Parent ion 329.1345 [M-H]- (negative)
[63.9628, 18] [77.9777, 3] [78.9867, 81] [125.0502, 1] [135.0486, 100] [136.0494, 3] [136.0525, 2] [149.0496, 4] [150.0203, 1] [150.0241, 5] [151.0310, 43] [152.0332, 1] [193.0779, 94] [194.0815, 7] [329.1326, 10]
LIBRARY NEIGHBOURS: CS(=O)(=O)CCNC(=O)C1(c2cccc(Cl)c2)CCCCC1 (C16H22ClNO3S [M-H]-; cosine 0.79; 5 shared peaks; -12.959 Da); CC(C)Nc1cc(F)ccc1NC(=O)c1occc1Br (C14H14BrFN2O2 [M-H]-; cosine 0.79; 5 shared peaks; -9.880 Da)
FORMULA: C15H23FN2O3S
FRAGMENTS: 193.0779 C10H10FN2O-, 151.0310 C7H4FN2O-, 135.0486 C5H11O2S-, 78.9867 CH3O2S-, 63.9628 O2S-
GROUPS: amide, sulfone, aniline nitrogen, benzene ring, aryl fluoride
SMILES: CC(C)Nc1cc(F)ccc1NC(=O)CS(=O)(=O)C(C)(C)C
NAME: N-{4-fluoro-2-[(propan-2-yl)amino]phenyl}-2-(2-methylpropane-2-sulfonyl)acetamide
INSTRUMENT: Bruker timsTOF Pro 2
COLLISION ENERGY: stepped 20/40/60 eV
CCS: 175.9
